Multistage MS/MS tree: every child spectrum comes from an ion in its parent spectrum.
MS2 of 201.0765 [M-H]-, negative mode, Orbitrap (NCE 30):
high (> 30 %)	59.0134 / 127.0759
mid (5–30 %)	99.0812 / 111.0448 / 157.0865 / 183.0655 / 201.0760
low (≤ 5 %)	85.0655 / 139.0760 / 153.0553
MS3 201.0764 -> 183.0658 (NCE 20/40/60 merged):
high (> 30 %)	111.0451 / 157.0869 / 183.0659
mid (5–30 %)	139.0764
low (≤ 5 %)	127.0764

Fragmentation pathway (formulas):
C9H13O5- -(H2O)-> C9H11O4-
formula: C9H14O5
smiles: CCC(C)(O)C1(C(=O)O)COC(=O)C1
